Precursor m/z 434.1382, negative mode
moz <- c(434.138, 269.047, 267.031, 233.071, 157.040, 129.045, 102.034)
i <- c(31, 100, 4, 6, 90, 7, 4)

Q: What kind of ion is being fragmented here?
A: [M-H]-
Q: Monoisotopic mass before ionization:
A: 435.1462
Q: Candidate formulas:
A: C19H20F3N7S (+0.4 ppm), C23H22ClN5O2 (-1.7 ppm), C15H29Cl2F2N5OS (+3.9 ppm), C13H31ClN5O5PS (-4.0 ppm), C17H26FN3O7S (-4.8 ppm); 100 CHNOPSFCl formulas within 5 ppm
Q: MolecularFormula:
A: C23H22ClN5O2
Q: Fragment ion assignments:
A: 233.071 C15H9N2O-, 129.045 C8H5N2-, 102.034 C7H4N-
Q: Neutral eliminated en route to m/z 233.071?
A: C8H12ClN3O
Q: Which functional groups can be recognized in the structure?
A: amide; benzene ring; indole; pyrazole; aryl chloride
Q: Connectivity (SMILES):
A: Cc1nn(C)c(C)c1CNC(=O)c1[nH]c2ccccc2c1NC(=O)c1ccc(Cl)cc1
Q: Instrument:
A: Orbitrap ID-X
Q: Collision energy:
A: stepped or merged NCE 20/30/45/60
